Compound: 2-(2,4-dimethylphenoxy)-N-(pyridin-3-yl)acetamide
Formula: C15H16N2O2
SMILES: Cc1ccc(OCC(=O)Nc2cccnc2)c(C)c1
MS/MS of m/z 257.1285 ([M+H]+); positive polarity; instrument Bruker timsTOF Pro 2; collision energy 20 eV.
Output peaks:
+++ [over 30%] at m/z 135.0558,136.0636,257.1290.
++ [5 to 30%] at m/z 95.0605,107.0608.
+ [up to 5%] at m/z 94.0525.
